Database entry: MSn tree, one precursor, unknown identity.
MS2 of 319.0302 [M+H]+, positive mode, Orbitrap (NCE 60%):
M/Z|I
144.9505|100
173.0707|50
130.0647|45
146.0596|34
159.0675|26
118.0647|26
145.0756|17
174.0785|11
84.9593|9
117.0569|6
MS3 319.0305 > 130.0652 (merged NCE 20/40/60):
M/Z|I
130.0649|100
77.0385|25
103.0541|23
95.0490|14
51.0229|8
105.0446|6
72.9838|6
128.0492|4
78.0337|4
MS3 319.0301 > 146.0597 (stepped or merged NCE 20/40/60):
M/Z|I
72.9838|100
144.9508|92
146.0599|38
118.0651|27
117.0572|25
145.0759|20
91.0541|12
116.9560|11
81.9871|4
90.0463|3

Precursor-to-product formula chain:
C15H12ClN2O2S+ -(C6H4ClNO2S)-> C9H8N+
C15H12ClN2O2S+ -(C6H4ClNOS)-> C9H8NO+
Predicted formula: C15H11ClN2O2S. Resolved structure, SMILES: O=C(NCc1ccnc(-c2ccco2)c1)c1ccc(Cl)s1.
